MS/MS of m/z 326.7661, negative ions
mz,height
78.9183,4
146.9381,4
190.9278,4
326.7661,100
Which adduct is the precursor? [M-H]-
Write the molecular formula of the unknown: C6H3Br3O
Which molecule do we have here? 2,4,6-tribromophenol
What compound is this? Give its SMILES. Oc1c(Br)cc(Br)cc1Br
Instrument: Orbitrap ID-X
Collision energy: NCE 20
